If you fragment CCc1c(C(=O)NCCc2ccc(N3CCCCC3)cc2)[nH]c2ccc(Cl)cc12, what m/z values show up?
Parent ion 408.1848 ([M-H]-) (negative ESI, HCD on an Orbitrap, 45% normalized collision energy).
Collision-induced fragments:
41.9981 (99, CNO-), 163.0189 (69), 178.0425 (999, C10H9ClN-), 221.0480 (386, C11H10ClN2O-), 408.1835 (44, C24H27ClN3O-)
